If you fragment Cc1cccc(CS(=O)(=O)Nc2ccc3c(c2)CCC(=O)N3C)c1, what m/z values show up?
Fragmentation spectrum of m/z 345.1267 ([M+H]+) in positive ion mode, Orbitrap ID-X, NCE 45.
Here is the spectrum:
[176.094, 100]  [154.050, 6]  [161.071, 6]  [140.026, 4]  [345.128, 3]
